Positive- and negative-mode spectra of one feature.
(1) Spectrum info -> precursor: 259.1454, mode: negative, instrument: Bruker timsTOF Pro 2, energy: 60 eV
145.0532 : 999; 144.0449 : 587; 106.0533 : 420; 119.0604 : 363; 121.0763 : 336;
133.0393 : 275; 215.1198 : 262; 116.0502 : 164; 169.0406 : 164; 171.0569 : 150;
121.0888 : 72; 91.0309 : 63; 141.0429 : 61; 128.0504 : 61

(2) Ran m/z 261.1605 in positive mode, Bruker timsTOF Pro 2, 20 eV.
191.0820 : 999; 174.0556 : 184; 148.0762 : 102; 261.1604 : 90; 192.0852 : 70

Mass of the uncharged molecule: 260.1527 from 259.1454 as [M-H]-, 260.1532 from 261.1605 as [M+H]+.
1. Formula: C15H20N2O2
2. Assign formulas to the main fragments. from the [M-H]- precursor, 145.0532 C9H7NO-; 144.0449 C9H6NO-; 121.0763 C7H9N2-; 119.0604 C7H7N2-; 106.0533 C6H6N2-
3. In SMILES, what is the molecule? CCC(C)(C)NC(=O)c1ccc2c(c1)CCC(=O)N2
